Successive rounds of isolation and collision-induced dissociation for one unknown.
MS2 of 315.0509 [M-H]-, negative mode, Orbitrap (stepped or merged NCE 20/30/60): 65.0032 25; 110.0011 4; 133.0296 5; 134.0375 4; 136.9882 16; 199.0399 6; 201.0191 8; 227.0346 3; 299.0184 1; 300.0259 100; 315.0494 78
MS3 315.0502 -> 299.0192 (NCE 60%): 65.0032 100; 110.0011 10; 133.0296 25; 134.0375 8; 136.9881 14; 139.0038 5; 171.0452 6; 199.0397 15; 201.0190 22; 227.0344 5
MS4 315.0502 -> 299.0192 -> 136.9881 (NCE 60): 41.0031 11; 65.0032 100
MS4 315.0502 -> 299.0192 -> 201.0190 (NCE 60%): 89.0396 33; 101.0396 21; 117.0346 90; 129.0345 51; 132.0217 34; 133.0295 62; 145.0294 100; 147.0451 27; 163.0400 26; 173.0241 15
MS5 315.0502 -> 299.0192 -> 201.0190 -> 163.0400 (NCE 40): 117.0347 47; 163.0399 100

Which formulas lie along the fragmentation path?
C16H11O7- -(CH4)-> C15H7O7-
1. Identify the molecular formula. C16H12O7
2. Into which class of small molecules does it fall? O-methylated flavonoids
3. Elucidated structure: COc1c(O)cc2oc(-c3ccc(O)c(O)c3)cc(=O)c2c1O
4. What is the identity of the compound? 6-Methoxyluteolin
